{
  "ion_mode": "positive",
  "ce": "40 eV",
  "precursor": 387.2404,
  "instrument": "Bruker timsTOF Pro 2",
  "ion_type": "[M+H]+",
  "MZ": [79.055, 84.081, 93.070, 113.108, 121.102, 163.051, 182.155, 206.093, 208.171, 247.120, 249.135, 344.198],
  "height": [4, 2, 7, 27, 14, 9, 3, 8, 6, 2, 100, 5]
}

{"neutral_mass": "386.2318", "precursor_ion": "C21H31N4O3+", "fragments": "249.135 C12H17N4O2+; 206.093 C10H12N3O2+; 163.051 C8H7N2O2+; 121.102 C9H13+; 113.108 C6H13N2+", "formula": "C21H30N4O3", "rdbe": "9", "groups": "amide; tertiary amine; pyridine; piperazine", "smiles": "O=C(CCC1CCCCC1)N1CCN(CCn2c(=O)oc3cccnc32)CC1"}
